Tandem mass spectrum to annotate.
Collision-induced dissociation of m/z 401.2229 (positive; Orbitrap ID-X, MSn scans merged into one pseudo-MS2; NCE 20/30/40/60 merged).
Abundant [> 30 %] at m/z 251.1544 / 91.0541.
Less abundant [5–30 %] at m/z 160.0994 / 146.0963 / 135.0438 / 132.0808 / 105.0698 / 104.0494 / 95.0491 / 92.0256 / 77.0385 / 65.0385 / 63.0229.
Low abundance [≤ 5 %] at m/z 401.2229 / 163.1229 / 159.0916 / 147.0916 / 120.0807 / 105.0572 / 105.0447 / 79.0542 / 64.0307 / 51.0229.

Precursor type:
[M+H]+
Looking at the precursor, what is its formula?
C26H29N2O2+
Peak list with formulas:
251.1544 C17H19N2+, 135.0438 C8H7O2+, 132.0808 C9H10N+, 105.0698 C8H9+, 104.0494 C7H6N+, 91.0541 C7H7+, 77.0385 C6H5+, 65.0385 C5H5+
Formula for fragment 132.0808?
C9H10N+
Predicted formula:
C26H28N2O2
2D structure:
C(C(=O)c1ccc(OC)cc1)C(c1ccccc1)N1CCN(c2ccccc2)CC1
